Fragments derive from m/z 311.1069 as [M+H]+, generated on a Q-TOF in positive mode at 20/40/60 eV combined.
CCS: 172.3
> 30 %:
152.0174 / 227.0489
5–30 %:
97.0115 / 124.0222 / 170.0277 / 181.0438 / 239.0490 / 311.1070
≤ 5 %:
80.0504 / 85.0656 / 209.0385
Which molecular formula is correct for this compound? C14H18N2O4S. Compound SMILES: O=C(O)CN(C(=O)c1csc(C2CC2)n1)C1CCOCC1. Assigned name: 2-[1-(2-cyclopropyl-1,3-thiazol-4-yl)-N-(oxan-4-yl)formamido]acetic acid.
